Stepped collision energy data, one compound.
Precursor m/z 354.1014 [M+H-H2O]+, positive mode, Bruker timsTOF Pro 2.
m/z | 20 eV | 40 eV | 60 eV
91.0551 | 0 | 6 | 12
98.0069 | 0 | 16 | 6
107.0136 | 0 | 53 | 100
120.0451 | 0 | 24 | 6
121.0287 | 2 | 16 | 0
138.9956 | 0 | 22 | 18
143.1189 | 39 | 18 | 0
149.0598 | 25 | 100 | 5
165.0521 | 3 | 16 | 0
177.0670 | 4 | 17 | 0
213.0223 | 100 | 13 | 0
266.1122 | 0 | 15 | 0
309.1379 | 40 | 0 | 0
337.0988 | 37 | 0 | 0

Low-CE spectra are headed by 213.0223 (C9H9O4S+); high-CE spectra are headed by 107.0136 (C6H3O2+).
For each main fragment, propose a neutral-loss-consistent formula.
337.0988 C16H19NO5S+; 213.0223 C9H9O4S+; 149.0598 C9H9O2+; 121.0287 C7H5O2+; 120.0451 C7H6NO+; 107.0136 C6H3O2+; 91.0551 C7H7+
Suggest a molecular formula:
C16H21NO7S
Propose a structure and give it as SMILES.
O=C(O)C1(CNS(=O)(=O)c2ccc3c(c2)OCCCO3)CCOCC1
